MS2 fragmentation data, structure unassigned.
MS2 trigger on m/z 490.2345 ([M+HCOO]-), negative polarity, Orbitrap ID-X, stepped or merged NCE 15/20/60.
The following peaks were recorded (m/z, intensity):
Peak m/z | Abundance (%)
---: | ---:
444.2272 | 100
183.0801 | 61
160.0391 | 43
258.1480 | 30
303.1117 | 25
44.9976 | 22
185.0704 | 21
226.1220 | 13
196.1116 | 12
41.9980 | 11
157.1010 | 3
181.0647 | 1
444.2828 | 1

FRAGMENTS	444.2272 C27H30N3O3-; 41.9980 CNO-
DIAGNOSTIC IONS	41.9980 = cyanate
FORMULA	C27H31N3O3
SMILES	c1cccc2c1C(=O)N(CCOC)C1(CCCC1)C2C(=O)NCCc1c[nH]c2ccccc12
